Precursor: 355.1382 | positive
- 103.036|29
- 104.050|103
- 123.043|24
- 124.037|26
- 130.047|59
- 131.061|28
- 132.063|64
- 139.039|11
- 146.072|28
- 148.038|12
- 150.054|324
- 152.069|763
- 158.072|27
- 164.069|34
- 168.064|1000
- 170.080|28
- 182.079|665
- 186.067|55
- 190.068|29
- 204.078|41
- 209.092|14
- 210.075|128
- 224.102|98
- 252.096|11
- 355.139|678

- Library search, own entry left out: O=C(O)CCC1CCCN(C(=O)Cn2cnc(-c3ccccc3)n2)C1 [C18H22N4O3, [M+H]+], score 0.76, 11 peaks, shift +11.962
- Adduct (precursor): [M+H]+
- What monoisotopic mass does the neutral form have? 354.1304
- Formulas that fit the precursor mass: C16H17F3N4O2 (+1.6 ppm), C15H22ClF3N2O2 (-3.6 ppm), C11H20F2N6O3S (+6.7 ppm); 86 CHNOPSFCl formulas within 10 ppm
- Which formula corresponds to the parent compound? C16H17F3N4O2
- Anyone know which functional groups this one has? amide, alcohol, benzene ring, piperidine, trifluoromethyl
- Write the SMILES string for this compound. O=C(Cn1cnc(-c2ccccc2)n1)N1CCCC(O)(C(F)(F)F)C1
- Instrument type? Bruker timsTOF Pro 2
- Energy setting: 40 eV
- Collision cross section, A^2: 181.8
